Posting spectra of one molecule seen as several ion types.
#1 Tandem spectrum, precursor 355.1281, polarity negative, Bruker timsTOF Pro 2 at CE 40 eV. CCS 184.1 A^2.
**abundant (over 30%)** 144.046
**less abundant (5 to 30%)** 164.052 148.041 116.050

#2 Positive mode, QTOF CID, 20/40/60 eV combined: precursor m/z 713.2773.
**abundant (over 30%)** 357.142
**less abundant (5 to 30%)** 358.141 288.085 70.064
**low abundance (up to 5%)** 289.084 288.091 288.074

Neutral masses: 356.1354 from 355.1281 as [M-H]-, 356.1350 from 713.2773 as [2M+H]+.
{"formula": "C17H19F3N2O3", "fragments": "from the [2M+H]+ precursor, 357.142 C17H20F3N2O3+, 70.064 C4H8N+", "smiles": "Cc1ccc(NC(=O)C2CC(=O)N(C3CC3)C2)c(OCC(F)(F)F)c1", "name": "1-cyclopropyl-N-[4-methyl-2-(2,2,2-trifluoroethoxy)phenyl]-5-oxopyrrolidine-3-carboxamide"}
